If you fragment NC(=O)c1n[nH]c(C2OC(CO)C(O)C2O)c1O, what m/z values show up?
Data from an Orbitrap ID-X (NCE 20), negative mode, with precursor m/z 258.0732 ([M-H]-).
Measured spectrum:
258.072(252) / 198.051(61) / 168.041(999) / 125.035(29) / 98.024(38)
